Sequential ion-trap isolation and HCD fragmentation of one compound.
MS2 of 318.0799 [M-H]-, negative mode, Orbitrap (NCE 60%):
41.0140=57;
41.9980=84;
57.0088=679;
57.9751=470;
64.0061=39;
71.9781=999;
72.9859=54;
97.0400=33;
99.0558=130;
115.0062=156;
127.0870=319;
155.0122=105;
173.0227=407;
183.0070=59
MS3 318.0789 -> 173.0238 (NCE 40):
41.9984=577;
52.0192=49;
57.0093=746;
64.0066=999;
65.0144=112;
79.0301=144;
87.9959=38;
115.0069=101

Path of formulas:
C11H17ClN5O2S- -(C6H11NOS)-> C5H6ClN4O-
Best-fit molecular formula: C11H18ClN5O2S
Which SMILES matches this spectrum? CCOCCCNC(=S)NNC(=O)c1nn(C)cc1Cl
